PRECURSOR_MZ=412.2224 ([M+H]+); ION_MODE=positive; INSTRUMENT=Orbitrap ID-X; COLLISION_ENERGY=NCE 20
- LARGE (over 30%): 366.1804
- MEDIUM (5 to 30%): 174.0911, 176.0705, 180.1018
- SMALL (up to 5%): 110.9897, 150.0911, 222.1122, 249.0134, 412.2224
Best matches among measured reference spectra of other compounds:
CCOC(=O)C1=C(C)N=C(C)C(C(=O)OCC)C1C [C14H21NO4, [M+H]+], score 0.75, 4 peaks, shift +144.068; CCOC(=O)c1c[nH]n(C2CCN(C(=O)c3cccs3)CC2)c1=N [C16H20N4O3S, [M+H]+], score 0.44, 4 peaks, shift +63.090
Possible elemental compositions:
C23H29N3O4 (-1.7 ppm), C16H34FN5O2S2 (+3.2 ppm), C17H34ClN3O6 (+3.7 ppm), C19H25N9O2 (+4.9 ppm); 37 CHNOPSFCl formulas within 5 ppm
What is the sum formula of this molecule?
C23H29N3O4
What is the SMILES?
CCOC(=O)c1c(C)[nH]c(CCC(=O)NCCc2c[nH]c3ccc(OC)cc23)c1C
Proposed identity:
ETHYL 5-(2-{[2-(5-METHOXY-1H-INDOL-3-YL)ETHYL]CARBAMOYL}ETHYL)-2,4-DIMETHYL-1H-PYRROLE-3-CARBOXYLATE
